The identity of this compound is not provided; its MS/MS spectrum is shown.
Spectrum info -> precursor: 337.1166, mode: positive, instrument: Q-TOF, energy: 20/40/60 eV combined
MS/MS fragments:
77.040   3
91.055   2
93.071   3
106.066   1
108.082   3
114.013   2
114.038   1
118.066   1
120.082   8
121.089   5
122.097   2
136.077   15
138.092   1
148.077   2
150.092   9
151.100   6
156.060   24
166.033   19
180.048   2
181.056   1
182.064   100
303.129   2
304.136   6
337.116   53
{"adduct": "[M+H]+", "formula": "C15H20N4OS2", "groups": "methoxy; aniline nitrogen; thioether; pyridine; pyrrolidine", "smiles": "c1(SCc2ncc(C)c(OC)c2C)nnc(N2CCCC2)s1"}
